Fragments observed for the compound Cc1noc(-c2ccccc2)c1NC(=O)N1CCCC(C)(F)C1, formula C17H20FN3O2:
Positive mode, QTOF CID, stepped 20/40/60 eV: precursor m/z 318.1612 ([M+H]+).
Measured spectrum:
144.0822:1.00 [C7H11FNO+]; 98.0970:0.21 [C6H12N+]; 124.0761:0.19 [C7H10NO+]; 81.0703:0.16 [C6H9+]; 105.0342:0.11; 318.1623:0.08 [C17H21FN3O2+]; 79.0547:0.07 [C6H7+]; 118.1030:0.07 [C6H13FN+]; 298.1558:0.06 [C17H20N3O2+]; 96.0812:0.05 [C6H10N+]; 96.0449:0.04 [C5H6NO+]; 201.0668:0.04 [C11H9N2O2+]
